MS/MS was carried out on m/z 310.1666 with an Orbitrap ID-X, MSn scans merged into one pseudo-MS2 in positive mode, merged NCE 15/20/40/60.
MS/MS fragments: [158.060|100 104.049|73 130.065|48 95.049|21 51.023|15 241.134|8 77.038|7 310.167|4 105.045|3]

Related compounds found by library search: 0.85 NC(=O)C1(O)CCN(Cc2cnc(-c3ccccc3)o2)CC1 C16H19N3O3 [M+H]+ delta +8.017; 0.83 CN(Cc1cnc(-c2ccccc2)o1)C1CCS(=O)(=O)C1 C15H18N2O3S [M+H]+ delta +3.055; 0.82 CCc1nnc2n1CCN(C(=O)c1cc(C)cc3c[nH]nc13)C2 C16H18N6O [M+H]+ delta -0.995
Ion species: [M+H]+
What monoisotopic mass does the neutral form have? 309.1590
Chemical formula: C17H19N5O
Give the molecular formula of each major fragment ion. 241.134 C15H17N2O+, 158.060 C10H8NO+, 130.065 C9H8N+, 105.045 C6H5N2+, 77.038 C6H5+, 51.023 C4H3+
Report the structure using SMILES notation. c1ccc(-c2ncc(CN3CCCC(n4cncn4)C3)o2)cc1
